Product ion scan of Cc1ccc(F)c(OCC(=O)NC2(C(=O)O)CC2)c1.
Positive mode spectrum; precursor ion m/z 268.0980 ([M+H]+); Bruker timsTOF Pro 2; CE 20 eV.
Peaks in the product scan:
| M/Z | Abundance (%) | Annotation |
| ---: | ---: | ---: |
| 222.093 | 100 | C12H13FNO2+ |
| 139.056 | 15 | C8H8FO+ |
| 250.089 | 15 | C13H13FNO3+ |
| 174.092 | 10 |  |
| 97.053 | 10 | C5H7NO+ |
| 202.087 | 8 | C12H12NO2+ |
| 146.097 | 5 |  |
| 187.064 | 4 |  |
| 109.045 | 3 | C7H6F+ |
| 147.044 | 3 | C9H7O2+ |
| 194.098 | 3 | C11H13FNO+ |
